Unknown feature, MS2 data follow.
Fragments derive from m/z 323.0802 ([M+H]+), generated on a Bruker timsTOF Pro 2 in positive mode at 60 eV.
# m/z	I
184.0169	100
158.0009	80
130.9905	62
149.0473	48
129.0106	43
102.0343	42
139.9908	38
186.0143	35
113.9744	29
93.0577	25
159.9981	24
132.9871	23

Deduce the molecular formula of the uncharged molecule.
C15H15ClN2O4
Predicted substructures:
amide; benzene ring; aryl chloride
SMILES:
c1c(NC(=O)Cc2c(C)noc2C)c(Cl)cc2c1OCCO2
